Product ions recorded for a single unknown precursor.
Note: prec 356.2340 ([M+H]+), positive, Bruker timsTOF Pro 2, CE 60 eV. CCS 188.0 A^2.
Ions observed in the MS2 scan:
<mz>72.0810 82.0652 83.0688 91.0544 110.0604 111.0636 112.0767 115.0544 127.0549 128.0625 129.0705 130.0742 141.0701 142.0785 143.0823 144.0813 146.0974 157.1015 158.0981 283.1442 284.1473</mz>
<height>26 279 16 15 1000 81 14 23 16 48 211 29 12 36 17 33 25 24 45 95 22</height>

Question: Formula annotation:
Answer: C21H29N3O2
Question: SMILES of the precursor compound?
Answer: CN(C)CCN1CC(C(=O)N2Cc3ccccc3C3(CCC3)C2)CC1=O
